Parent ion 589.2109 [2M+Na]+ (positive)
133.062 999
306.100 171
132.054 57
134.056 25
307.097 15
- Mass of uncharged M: 283.1103
- Give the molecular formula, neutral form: C11H17N5O2S
- Ring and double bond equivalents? 6
- Substructures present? sulfonamide, pyrazole
- What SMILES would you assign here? CN(c1ccn(C)n1)S(=O)(=O)c1cnn(C(C)C)c1
- Exam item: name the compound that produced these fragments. N-methyl-N-(1-methyl-1H-pyrazol-3-yl)-1-(propan-2-yl)-1H-pyrazole-4-sulfonamide
- Instrument: Bruker timsTOF Pro 2
- CE: 60 eV
- Collision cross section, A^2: 239.5
